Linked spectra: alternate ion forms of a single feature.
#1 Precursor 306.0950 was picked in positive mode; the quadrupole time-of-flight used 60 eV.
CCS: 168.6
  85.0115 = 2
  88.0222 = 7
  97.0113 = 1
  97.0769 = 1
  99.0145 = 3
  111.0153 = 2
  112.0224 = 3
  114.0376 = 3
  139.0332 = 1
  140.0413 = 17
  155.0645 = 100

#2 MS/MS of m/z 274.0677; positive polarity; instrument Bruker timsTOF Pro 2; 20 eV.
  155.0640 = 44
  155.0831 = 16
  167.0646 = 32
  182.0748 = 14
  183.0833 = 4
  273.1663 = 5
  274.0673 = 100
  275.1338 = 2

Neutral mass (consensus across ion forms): 305.0877 from 306.0950 as [M+H]+, 305.0866 from 274.0677 as [M+H-CH3OH]+
- Write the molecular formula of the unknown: C11H19N3O3S2
- Fragment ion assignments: from the [M+H]+ precursor, 155.0645 C7H11N2S+, 140.0413 C6H8N2S+, 114.0376 C5H8NS+, 88.0222 C3H6NS+
- Molecular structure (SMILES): COCCS(=O)(=O)N1CCc2nc(N(C)C)sc2C1
